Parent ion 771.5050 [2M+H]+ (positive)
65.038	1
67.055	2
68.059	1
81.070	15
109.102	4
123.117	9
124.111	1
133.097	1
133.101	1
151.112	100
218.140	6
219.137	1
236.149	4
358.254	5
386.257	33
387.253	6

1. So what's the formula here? C21H31N5O2
2. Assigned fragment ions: 236.149 C11H18N5O+, 218.140 C11H16N5+, 151.112 C10H15O+, 123.117 C9H15+, 109.102 C8H13+, 81.070 C6H9+
3. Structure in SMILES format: O=C(NC1(C2CCN(C(=O)C3(C4CCCCC4)CC3)CC2)CC1)c1c[nH]nn1
4. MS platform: Bruker timsTOF Pro 2
5. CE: 60 eV
6. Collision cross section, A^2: 269.5
